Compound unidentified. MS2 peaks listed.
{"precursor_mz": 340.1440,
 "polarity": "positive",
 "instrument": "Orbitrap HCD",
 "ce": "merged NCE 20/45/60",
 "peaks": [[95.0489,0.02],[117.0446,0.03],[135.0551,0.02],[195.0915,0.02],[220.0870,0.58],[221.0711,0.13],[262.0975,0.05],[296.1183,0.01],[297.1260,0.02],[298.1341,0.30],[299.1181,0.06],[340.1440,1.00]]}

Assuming [M+H]+, what neutral mass results? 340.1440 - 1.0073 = 339.1367 Da.
Formula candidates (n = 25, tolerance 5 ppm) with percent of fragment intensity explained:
C12H15F2N9O -0.1 ppm, 100%
C22H17N3O -1.3 ppm, 100%
C9H16F3N9O2 -3.5 ppm, 97%
C19H18FN3O2 -4.7 ppm, 100%
Rather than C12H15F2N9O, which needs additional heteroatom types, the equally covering C22H17N3O is selected (-1.3 ppm, RDBE 16).
Explaining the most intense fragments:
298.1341 C20H16N3+, loss of ketene (C2H2O)
262.0975 C16H12N3O+, loss of benzene (C6H6)
220.0870 C14H10N3+, loss of C8H8O
Observed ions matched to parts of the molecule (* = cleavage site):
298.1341 *Nc1ccc2nc(-c3ccccc3)c(-c3ccccc3)nc2c1
Top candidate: N-(2,3-diphenyl-6-quinoxalinyl)acetamide, C22H17N3O, SMILES CC(=O)Nc1ccc2nc(-c3ccccc3)c(-c3ccccc3)nc2c1
